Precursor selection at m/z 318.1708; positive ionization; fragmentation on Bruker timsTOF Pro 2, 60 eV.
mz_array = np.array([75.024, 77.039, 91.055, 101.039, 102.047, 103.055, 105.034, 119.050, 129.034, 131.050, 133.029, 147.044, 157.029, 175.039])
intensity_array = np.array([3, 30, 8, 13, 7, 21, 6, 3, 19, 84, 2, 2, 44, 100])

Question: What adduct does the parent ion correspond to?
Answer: [M+H]+
Question: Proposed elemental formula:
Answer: C18H23NO4
Question: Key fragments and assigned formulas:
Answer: 175.039 C10H7O3+; 157.029 C10H5O2+; 131.050 C9H7O+; 129.034 C9H5O+; 103.055 C8H7+; 101.039 C8H5+; 91.055 C7H7+; 77.039 C6H5+
Question: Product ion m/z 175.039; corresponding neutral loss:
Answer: C8H17NO
Question: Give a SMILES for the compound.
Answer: CC(C)COC1CCN(Cc2ccc3oc(C(=O)O)cc3c2)C1
